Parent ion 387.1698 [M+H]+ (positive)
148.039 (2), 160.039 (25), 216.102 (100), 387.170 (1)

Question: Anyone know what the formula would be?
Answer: C24H22N2O3
Question: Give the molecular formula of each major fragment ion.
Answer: 216.102 C13H14NO2+, 160.039 C9H6NO2+
Question: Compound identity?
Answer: 2-(1,3-dioxo-1,3-dihydro-2H-isoindol-2-yl)-4-methyl-N-(2-naphthyl)pentanamide
Question: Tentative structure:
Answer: CC(C)CC(C(=O)Nc1ccc2ccccc2c1)N1C(=O)c2ccccc2C1=O
Question: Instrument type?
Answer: Orbitrap ID-X
Question: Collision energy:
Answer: NCE 20%
